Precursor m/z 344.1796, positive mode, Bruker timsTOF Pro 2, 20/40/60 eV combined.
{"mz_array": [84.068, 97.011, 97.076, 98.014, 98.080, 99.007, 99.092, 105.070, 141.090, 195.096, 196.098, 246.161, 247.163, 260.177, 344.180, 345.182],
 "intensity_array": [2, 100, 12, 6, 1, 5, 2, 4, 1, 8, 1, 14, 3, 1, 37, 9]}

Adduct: [M+H]+
Formula: C19H25N3OS
Rdbe: 9
Groups: amide, tertiary amine, benzene ring, piperazine, thiophene
Smiles: Cc1ccc(CNC(=O)CN2CCN(Cc3cccs3)CC2)cc1
